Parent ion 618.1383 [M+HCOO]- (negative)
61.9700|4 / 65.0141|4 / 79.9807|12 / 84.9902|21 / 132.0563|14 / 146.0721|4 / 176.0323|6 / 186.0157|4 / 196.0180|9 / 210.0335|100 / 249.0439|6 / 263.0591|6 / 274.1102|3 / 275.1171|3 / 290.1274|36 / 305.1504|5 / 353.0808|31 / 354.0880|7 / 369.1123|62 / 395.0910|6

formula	C25H22F3N7O4S
class	Amines
smiles	c1cc(OC(F)(F)F)ccc1NC(=O)Nc1ccc(N(C)c2ccnc(Nc3cccc(S(N)(=O)=O)c3)n2)cc1
instrument	Orbitrap ID-X
collision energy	60% (normalized)
